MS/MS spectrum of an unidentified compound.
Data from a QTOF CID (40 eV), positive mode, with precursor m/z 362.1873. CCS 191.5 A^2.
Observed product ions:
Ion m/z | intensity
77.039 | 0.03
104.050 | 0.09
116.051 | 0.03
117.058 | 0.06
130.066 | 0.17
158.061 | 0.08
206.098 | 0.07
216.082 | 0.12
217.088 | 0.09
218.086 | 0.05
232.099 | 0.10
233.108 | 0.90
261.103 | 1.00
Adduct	[M+H]+
Formula	C22H23N3O2
Smiles	Cc1ccccc1-c1nn(-c2ccccc2)cc1C(=O)NCC1(CO)CC1
